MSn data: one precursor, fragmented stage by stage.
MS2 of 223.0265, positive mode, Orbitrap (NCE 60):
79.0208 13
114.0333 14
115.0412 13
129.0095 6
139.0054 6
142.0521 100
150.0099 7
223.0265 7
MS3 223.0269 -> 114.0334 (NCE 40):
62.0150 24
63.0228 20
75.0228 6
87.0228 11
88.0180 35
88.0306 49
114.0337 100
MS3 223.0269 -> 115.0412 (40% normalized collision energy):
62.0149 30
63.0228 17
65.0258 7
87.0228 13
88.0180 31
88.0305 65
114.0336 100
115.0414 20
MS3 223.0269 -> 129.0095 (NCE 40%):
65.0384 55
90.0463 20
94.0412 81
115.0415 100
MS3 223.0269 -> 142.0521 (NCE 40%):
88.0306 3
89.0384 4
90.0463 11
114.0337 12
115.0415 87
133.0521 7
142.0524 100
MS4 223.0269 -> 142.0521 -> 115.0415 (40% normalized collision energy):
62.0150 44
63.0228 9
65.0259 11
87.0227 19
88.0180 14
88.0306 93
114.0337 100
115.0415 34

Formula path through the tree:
C10H8ClN2O2+ -(CH2ClO2)-> C9H6N2+ -(CHN)-> C8H5N+
1. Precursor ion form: [M+H]+
2. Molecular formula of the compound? C10H7ClN2O2
3. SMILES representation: O=C(O)c1ccn(-c2ccc(Cl)cc2)n1
